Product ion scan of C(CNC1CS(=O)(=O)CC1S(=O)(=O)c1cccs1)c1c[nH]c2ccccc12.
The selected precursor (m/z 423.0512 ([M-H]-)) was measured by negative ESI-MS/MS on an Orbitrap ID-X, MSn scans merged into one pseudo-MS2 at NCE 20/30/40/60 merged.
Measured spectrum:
Mz = np.array([185.1074,82.9957,146.9568,129.0578,63.9617,78.9851,56.9801,172.9719,130.0657,159.0911,109.0109])
ab = np.array([100.0,71.1,29.0,11.4,9.7,8.8,4.0,3.4,2.5,2.3,2.1])
ann = ["C12H13N2-","C4H3S-","C4H3O2S2-","C9H7N-","O2S-","CH3O2S-","C2HS-","","C9H8N-","",""]
